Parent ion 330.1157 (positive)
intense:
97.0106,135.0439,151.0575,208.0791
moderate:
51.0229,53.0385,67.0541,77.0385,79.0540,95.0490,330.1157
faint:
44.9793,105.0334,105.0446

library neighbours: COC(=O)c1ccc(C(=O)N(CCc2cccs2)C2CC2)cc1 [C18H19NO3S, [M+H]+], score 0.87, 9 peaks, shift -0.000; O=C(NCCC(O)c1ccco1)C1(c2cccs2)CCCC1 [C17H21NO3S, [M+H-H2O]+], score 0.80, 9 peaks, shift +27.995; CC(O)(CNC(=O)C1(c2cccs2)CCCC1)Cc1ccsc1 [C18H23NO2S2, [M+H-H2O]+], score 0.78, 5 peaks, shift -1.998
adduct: [M+H]+
candidate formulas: C18H19NO3S (-0.4 ppm), C9H21FN5O3PS (-0.8 ppm), C15H20FNO4S (-3.9 ppm), C11H16FN7O2S (+4.3 ppm); 28 CHNOPSFCl formulas within 5 ppm
formula: C18H19NO3S
fragments: 151.0575 C9H11S+; 135.0439 C8H7O2+; 97.0106 C5H5S+
smiles: O=C(NCc1ccc2c(c1)OCO2)C1(c2cccs2)CCCC1
instrument: Orbitrap ID-X, MSn scans merged into one pseudo-MS2
collision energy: NCE 15/20/40/60 merged
